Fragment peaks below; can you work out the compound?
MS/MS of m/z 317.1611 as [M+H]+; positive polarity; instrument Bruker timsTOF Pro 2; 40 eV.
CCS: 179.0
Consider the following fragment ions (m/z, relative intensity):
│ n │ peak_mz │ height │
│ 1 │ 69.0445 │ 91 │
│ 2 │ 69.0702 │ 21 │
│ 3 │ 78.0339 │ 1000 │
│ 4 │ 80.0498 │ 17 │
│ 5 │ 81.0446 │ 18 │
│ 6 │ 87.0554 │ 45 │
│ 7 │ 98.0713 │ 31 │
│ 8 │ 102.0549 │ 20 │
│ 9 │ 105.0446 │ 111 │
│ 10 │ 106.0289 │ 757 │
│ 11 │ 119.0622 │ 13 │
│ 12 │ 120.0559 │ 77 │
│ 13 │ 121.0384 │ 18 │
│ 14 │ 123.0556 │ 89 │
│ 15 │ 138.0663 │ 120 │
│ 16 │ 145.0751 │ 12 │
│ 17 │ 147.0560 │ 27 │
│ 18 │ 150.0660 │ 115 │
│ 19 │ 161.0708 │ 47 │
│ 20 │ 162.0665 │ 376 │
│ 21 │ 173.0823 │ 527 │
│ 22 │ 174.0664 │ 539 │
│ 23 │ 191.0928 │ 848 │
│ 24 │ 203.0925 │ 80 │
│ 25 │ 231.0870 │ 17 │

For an [M+H]+ ion, the uncharged species has mass 317.1611 - 1.0073 = 316.1538 Da.
formula_candidates=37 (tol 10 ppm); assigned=C16H20N4O3; error=+0.9 ppm; rdbe=9
Assign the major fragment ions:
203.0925 C10H11N4O+, loss of C6H10O2
191.0928 C9H11N4O+, loss of C7H10O2
174.0664 C9H8N3O+, loss of C7H13NO2
173.0823 C9H9N4+, loss of C7H12O3
162.0665 C8H8N3O+, loss of C8H13NO2
150.0660 C7H8N3O+, loss of C9H13NO2
138.0663 C6H8N3O+, loss of C10H13NO2
78.0339 C5H4N+, loss of C11H17N3O3
69.0445 C3H5N2+, loss of C13H16N2O3
Putative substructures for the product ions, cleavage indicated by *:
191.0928 *NCCc1noc(-c2ccccn2)n1
174.0664 *CCc1noc(-c2ccccn2)n1
162.0665 *Cc1noc(-c2ccccn2)n1
78.0339 *c1ccccn1
The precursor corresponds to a C16H20N4O3 species with structure c1(-c2ccccn2)nc(CCNC(=O)COC2CCCC2)no1.
